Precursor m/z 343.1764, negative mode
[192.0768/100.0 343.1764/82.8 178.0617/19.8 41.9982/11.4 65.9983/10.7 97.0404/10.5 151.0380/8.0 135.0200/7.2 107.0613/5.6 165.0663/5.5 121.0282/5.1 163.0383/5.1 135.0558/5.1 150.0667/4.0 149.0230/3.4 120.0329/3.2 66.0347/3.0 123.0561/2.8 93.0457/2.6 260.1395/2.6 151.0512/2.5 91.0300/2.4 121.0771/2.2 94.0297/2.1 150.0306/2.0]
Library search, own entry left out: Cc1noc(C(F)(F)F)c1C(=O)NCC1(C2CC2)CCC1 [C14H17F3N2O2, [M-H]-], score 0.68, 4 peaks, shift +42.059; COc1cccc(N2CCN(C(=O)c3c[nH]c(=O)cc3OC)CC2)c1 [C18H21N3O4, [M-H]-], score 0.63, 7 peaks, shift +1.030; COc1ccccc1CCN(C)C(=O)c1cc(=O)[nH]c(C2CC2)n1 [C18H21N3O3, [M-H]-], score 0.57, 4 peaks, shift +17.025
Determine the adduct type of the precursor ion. [M-H]-
Exact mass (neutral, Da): 344.1848
Formula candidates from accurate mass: C14H28F3N2O2P (-1.1 ppm), C18H24N4O3 (-3.4 ppm), C14H20N10O (+4.4 ppm); 24 CHNOPSFCl formulas within 5 ppm
Proposed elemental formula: C18H24N4O3
Best-matching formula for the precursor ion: C18H23N4O3-
Fragmentation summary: 192.0768 C9H10N3O2-; 178.0617 C8H8N3O2-; 163.0383 C7H5N3O2-; 151.0380 C6H5N3O2-; 150.0667 C7H8N3O-; 135.0200 C6H3N2O2-; 121.0282 C5H3N3O-; 41.9982 CNO-
Indicative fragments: 41.9982 = cyanate
Propose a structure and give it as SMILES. CCc1noc2nc(C)n(CC(=O)NCCC3=CCCCC3)c(=O)c12
Which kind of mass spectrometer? Orbitrap ID-X
Energy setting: NCE 20/30/60 merged
